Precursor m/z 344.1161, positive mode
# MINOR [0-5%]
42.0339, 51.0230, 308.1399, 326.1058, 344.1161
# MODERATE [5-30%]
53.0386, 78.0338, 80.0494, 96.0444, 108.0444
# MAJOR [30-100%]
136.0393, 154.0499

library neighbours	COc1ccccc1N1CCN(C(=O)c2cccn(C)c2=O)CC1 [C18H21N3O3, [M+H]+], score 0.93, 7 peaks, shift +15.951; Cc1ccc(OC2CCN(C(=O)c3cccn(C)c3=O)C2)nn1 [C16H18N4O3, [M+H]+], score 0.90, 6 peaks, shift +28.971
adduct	[M+H]+
formula	C18H18ClN3O2
precursor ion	C18H19ClN3O2+
fragments	136.0393 C7H6NO2+; 108.0444 C6H6NO+; 96.0444 C5H6NO+; 80.0494 C5H6N+; 53.0386 C4H5+
smiles	N1(C2CC2)CCN(C(=O)c2cccn(C)c2=O)c2cc(Cl)ccc21
name	3-(7-chloro-4-cyclopropyl-1,2,3,4-tetrahydroquinoxaline-1-carbonyl)-1-methyl-1,2-dihydropyridin-2-one
instrument	Orbitrap ID-X, MSn scans merged into one pseudo-MS2
collision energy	NCE 20/30/40/60 merged
